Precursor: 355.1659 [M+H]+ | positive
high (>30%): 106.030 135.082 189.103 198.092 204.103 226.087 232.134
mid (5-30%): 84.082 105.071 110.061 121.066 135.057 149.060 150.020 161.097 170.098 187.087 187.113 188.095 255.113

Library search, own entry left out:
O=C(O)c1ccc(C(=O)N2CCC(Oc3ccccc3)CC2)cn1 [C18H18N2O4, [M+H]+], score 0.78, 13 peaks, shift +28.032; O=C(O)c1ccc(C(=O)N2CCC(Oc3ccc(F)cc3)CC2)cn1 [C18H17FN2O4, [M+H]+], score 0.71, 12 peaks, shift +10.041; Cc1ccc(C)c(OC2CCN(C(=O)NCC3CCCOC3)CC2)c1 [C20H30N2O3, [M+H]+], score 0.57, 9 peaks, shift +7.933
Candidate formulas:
C20H22N2O4 (+1.9 ppm), C17H26ClF3O2 (+3.6 ppm), C15H22F4N2O3 (+5.6 ppm), C14H31N2O2PS2 (+6.1 ppm), C17H26N2O4S (-7.6 ppm); 65 CHNOPSFCl formulas within 10 ppm
Which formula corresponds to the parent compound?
C20H22N2O4
Elucidated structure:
Cc1ccc(OC2CCN(C(=O)c3ccc(C(=O)O)nc3)CC2)cc1C
Instrument:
Bruker timsTOF Pro 2
Energy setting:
40 eV
Collision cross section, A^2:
196.8
